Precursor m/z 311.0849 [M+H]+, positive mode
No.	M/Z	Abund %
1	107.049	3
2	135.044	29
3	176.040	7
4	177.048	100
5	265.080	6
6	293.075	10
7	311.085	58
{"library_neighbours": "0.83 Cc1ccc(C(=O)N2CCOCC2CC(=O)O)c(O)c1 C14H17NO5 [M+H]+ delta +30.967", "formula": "C17H14N2O2S", "groups": "carboxylic acid, thioether, benzene ring", "smiles": "Cc1nnc(SC(C(=O)O)c2ccccc2)c2ccccc12", "instrument": "Orbitrap ID-X", "collision_energy": "NCE 20"}
